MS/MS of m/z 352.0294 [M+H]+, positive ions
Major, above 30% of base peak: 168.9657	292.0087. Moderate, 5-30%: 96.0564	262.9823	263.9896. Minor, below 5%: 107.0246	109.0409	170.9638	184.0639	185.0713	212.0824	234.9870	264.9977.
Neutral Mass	351.0219
Formula	C14H14BrN3O3
Smiles	C(C(=O)OC)n1cc(NC(=O)Cc2ccc(Br)cc2)cn1
Instrument	Bruker timsTOF Pro 2
Collision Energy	40 eV
Ccs	179.8
